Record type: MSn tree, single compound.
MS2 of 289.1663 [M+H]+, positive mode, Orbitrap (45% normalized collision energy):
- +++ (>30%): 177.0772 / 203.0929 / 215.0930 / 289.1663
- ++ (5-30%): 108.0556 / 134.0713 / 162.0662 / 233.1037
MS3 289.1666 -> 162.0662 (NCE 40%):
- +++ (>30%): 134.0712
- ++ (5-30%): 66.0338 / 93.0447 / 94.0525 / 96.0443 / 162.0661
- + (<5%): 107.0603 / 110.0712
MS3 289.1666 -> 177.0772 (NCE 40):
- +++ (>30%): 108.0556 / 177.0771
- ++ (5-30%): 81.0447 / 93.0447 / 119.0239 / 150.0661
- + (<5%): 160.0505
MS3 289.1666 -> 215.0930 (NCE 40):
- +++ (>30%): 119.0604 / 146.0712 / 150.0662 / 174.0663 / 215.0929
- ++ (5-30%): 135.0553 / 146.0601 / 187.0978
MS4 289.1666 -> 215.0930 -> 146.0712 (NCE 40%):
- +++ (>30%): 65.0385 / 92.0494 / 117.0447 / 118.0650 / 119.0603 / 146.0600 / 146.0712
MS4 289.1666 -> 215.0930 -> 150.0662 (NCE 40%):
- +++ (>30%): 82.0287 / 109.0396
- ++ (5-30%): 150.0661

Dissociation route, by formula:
C15H21N4O2+ -(C7H13NO)-> C8H8N3O+
C15H21N4O2+ -(C7H12O)-> C8H9N4O+
C15H21N4O2+ -(C4H10O)-> C11H11N4O+
Composition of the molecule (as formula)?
C15H20N4O2
Candidate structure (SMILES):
C1C(NC(=O)c2ccc3nnc(C)n3c2)CCOC1(C)C
